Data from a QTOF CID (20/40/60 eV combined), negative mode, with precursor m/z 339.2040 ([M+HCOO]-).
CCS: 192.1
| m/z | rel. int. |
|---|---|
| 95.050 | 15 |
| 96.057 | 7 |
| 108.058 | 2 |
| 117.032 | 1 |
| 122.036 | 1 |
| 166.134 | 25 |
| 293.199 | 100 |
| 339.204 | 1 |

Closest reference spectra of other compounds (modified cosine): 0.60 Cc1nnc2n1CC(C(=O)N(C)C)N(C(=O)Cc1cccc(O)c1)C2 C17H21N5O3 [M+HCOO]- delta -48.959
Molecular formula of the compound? C15H26N4O2
Precursor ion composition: C16H27N4O4-
Compound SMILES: n1(CCC(C)C)ncc(NC(=O)NC2(C)CCOC2)c1C
